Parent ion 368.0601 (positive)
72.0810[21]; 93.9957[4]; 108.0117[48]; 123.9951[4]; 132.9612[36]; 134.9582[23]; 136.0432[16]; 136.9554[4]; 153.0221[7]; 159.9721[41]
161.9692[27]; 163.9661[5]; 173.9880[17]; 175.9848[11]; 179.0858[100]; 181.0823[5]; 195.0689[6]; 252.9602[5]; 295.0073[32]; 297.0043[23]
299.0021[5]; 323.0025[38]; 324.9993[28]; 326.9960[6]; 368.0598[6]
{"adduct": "[M+H]+", "formula": "C13H19Cl2N3O3S", "fragments": "179.0858 C6H15N2O2S+, 159.9721 C6H4Cl2N+, 108.0117 C2H6NO2S+", "smiles": "CCCN(CC(=O)Nc1cc(Cl)ccc1Cl)S(=O)(=O)N(C)C", "instrument": "Bruker timsTOF Pro 2", "collision_energy": "20/40/60 eV combined", "ccs": "182.0"}
